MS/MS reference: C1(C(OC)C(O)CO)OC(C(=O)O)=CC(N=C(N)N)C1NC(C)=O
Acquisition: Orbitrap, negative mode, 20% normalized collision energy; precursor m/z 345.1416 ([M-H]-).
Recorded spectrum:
59.0133 <14> C2H3O2-
126.0554 <26> C6H8NO2-
136.0509 <29> C6H6N3O-
138.0301 <26> C5H4N3O2-
138.0554 <31> C7H8NO2-
150.0551 <48> C8H8NO2-
150.0670 <20> C7H8N3O-
164.0820 <17> C8H10N3O-
174.0665 <15>
179.0818 <14>
180.0656 <82> C9H10NO3-
182.0812 <21> C9H12NO3-
191.0929 <100>
235.0825 <56>
327.1297 <24> C13H19N4O6-
345.1405 <62> C13H21N4O7-
